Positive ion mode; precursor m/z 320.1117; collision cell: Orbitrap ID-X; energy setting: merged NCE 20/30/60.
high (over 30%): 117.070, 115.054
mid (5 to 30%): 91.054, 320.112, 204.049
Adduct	[M+H]+
Neutral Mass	319.1045
Precursor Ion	C15H13F3N5+
Formula	C15H12F3N5
Rdbe	11
Smiles	FC(F)(F)c1cc(NCC2Cc3ccccc32)n2ncnc2n1
